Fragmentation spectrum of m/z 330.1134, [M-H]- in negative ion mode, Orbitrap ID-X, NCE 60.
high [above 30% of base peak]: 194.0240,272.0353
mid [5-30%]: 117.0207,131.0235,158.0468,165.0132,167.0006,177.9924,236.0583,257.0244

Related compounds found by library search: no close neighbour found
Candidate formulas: C12H27FNO2PS2 (+0.6 ppm), C16H18ClN5O (+2.1 ppm), C16H17F4NO2 (+3.4 ppm), C11H26NO6PS (-3.5 ppm); 32 CHNOPSFCl formulas within 5 ppm
Formula: C16H18ClN5O
Annotate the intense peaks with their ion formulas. 272.0353 C12H7ClN5O-; 257.0244 C12H6ClN4O-; 194.0240 C7H5ClN5-
Degrees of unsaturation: 10
What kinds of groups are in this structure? methoxy, benzene ring, imidazole, pyrimidine, aryl chloride
Structure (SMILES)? c1nc2c(NCc3ccc(OC)cc3)nc(Cl)nc2n1C(C)C
